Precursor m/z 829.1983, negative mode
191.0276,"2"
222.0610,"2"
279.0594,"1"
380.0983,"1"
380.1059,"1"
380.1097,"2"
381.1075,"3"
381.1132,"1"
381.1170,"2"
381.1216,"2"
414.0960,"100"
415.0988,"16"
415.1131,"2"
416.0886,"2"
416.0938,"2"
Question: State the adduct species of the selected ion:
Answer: [2M-H]-
Question: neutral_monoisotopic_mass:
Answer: 415.1024
Question: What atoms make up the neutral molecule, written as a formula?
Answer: C20H21N3O3S2
Question: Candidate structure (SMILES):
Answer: O=C(NCCCO)c1ccc(CSc2nc3sc4c(c3c(=O)[nH]2)CCC4)cc1
Question: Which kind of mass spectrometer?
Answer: Bruker timsTOF Pro 2
Question: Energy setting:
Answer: 60 eV
Question: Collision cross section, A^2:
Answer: 269.7
